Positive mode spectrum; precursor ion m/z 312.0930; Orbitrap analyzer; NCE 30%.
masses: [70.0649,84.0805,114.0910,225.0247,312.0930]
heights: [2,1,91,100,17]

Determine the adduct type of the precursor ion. [M+H]+
exact_mass_neutral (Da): 311.0859
Candidate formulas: C20H10FN3 (-0.5 ppm), C14H18ClN3OS (-0.6 ppm), C10H17NO10 (+1.5 ppm), C11H16ClF2N3O3 (+2.9 ppm), C10H19FN3O3PS (-3.7 ppm); 25 CHNOPSFCl formulas within 5 ppm
Identify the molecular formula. C14H18ClN3OS
Characteristic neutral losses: C4H9NO (morpholine) to 225.0247
Structure, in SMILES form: Cc1cc(Cl)cc2sc(NCCN3CCOCC3)nc12
